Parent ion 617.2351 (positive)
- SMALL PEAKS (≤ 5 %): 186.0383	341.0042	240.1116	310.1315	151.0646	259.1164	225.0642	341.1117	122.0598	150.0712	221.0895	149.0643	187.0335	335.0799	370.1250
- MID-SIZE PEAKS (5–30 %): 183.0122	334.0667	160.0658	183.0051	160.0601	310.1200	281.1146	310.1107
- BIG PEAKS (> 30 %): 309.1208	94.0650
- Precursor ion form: [2M+H]+
- Empirical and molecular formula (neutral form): C14H12N8O
- Formula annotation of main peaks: 309.1208 C14H13N8O+, 160.0601 C7H6N5+
- SMILES: c1cc2[nH]nnc2cc1-c1noc(C2CCCc3[nH]nnc32)n1
- MS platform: Bruker timsTOF Pro 2
- CE: stepped 20/40/60 eV
